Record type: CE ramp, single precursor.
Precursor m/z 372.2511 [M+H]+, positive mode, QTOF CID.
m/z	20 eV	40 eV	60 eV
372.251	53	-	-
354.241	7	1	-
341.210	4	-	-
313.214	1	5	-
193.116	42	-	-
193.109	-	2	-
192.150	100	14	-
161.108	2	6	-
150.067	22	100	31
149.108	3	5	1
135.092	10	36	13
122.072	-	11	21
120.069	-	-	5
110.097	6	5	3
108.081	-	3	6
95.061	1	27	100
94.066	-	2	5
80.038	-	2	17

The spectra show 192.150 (C11H18N3+) as the strongest signal at low energy, with 95.061 (C5H7N2+) taking its place at high energy.
Q: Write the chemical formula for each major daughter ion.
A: 192.150 C11H18N3+; 150.067 C7H8N3O+; 135.092 C8H11N2+; 122.072 C6H8N3+; 95.061 C5H7N2+; 80.038 C4H4N2+
Q: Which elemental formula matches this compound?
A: C19H29N7O
Q: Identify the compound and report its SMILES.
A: CN(CC1CCCN(C)C1c1cnn(C)c1)C(=O)c1cnc(N(C)C)cn1
